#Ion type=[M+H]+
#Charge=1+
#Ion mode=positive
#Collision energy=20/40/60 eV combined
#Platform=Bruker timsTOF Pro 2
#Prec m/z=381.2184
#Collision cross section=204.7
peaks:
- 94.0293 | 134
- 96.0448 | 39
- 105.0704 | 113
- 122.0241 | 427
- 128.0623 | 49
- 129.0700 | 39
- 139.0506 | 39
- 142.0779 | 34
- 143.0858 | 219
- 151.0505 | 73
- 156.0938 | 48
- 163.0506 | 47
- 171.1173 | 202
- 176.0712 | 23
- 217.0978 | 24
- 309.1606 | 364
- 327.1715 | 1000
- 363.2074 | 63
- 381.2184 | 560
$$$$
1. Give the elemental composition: C23H28N2O3
2. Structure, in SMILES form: Cc1ccc(CC2(O)CCN(C(=O)c3ccnc(OC4CCC4)c3)CC2)cc1
